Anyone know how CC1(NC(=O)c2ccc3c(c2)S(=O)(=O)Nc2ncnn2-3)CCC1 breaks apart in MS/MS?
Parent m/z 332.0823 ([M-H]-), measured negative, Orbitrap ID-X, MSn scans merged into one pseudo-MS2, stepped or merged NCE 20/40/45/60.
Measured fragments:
66.0097(63%) (C2N3-);132.0330(18%);156.0442(100%);157.0519(59%) (C8H5N4-);216.0778(35%);240.0890(44%) (C12H10N5O-);268.1202(57%) (C14H14N5O-);304.0507(29%) (C12H10N5O3S-)
